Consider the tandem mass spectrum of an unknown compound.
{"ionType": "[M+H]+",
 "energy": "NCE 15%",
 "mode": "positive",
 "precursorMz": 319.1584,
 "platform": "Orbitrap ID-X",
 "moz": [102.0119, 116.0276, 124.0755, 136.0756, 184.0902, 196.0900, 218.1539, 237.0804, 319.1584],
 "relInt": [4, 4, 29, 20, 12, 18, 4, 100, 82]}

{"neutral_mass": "318.1514", "precursor_ion": "C16H23N4OS+", "fragments": "237.0804 C10H13N4OS+, 136.0756 C8H10NO+, 124.0755 C7H10NO+", "formula": "C16H22N4OS", "rdbe": "8", "groups": "methoxy; aniline nitrogen; benzene ring", "smiles": "COc1cccc(NCc2n[nH]c(=S)n2C2CCCCC2)c1"}
